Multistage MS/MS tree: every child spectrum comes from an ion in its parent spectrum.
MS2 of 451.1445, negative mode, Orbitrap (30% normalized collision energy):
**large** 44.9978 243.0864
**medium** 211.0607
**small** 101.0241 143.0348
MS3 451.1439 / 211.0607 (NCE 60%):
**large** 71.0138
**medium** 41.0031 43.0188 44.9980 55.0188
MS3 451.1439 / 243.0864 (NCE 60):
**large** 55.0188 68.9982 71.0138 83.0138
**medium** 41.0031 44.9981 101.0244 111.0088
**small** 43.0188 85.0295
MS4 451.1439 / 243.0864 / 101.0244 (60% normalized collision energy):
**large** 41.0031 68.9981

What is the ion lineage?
C18H27O13-, minus C8H16O8 gives C10H11O5-
C18H27O13-, minus C7H12O7 gives C11H15O6-, minus C7H10O3 gives C4H5O3-
Ionization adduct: [M+HCOO]-. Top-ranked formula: C17H26O11. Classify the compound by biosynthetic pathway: Terpenoids > Monoterpenoids > Iridoids monoterpenoids. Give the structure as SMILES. COC(=O)C1=COC(OC2OC(CO)C(O)C(O)C2O)C2C(C)C(O)C(O)C12. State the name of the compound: 6beta-hydroxyloganin.
